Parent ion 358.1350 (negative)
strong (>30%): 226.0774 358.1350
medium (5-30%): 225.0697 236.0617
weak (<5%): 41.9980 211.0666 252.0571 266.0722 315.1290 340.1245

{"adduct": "[M-H]-", "candidate_formulas": "C13H26FNO7S (+2.4 ppm), C22H18FN3O (-3.1 ppm), C14H20ClF2N7 (-3.9 ppm); 31 CHNOPSFCl formulas within 5 ppm", "formula": "C22H18FN3O", "groups": "amide, benzene ring, pyridine, imidazole, aryl fluoride", "smiles": "O=C(CCc1ccccc1)Nc1c(-c2ccc(F)cc2)nc2ccccn12", "instrument": "Orbitrap ID-X", "collision_energy": "45% (normalized)"}
